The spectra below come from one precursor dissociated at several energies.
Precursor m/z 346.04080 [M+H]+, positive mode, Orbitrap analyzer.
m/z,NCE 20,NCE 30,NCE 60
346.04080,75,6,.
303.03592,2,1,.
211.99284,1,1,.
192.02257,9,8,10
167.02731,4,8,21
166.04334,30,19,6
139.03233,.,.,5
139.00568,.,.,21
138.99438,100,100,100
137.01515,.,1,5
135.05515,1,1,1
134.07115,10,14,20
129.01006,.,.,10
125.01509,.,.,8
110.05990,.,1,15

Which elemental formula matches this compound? C16H12ClN3O2S. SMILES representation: Cc1ccn2c(=O)nc(SCC(=O)c3ccc(Cl)cc3)nc2c1.
